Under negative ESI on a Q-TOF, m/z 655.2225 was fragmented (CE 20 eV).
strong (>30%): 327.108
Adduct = [2M-H]-
Neutral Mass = 328.1147
Formula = C14H15F3N4O2
